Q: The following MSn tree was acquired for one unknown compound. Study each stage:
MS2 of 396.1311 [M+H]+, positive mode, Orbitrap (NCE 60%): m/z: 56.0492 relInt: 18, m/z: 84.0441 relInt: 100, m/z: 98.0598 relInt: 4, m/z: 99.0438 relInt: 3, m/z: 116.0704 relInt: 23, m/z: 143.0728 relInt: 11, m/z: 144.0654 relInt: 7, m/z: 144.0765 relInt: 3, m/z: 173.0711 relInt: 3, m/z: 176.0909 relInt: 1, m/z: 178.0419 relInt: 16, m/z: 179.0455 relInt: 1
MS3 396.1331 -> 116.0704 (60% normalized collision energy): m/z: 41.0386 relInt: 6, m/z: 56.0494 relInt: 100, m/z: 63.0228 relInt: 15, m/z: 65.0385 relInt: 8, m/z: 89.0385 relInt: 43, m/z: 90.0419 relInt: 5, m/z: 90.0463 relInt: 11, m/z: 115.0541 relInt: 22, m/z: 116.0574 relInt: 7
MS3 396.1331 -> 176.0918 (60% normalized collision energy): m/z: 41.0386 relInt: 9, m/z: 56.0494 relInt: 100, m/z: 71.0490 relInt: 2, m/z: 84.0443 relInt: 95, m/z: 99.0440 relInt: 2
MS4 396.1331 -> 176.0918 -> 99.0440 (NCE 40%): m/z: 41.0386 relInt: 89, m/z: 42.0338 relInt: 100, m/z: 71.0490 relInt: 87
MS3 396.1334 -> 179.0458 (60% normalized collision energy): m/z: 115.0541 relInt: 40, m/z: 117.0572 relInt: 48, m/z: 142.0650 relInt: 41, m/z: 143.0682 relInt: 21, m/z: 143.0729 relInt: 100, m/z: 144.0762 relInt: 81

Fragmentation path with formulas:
C18H23ClN3O5+ -(C13H13ClN2O3)-> C5H10NO2+
C18H23ClN3O5+ -(C11H9ClN2O)-> C7H14NO4+ -(C2H7NO2)-> C5H7O2+
C18H23ClN3O5+ -(C10H16ClNO2)-> C8H7N2O3+
What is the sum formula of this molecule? C18H22ClN3O5
Structure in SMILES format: COC(=O)CCC(NC(=O)NCCc1c[nH]c2ccc(Cl)cc12)C(=O)OC
